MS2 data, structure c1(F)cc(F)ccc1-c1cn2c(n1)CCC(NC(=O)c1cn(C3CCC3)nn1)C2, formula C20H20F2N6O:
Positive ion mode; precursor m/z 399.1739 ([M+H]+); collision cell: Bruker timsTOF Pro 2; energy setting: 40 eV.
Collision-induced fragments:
less abundant, 5-30% at m/z 193.058 [C10H7F2N2+]	207.074 [C11H9F2N2+]	260.101 [C14H12F2N3+]	317.122	399.175 [C20H21F2N6O+].
abundant, >30% at m/z 233.089 [C13H11F2N2+]	234.097 [C13H12F2N2+]	276.095 [C14H12F2N3O+].
Collision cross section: 202.4
